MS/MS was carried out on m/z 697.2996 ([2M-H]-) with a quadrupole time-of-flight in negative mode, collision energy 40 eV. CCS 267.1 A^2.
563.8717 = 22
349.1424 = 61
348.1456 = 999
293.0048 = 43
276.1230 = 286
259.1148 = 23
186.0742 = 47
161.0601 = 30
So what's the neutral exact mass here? 349.1539
Best-fit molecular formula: C19H19N5O2
Major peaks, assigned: 348.1456 C19H18N5O2-
Q: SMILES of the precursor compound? c1[nH]ncc1C(=O)Nc1ccc2c(c1)CCC(=O)N2CC1(CC#N)CC1
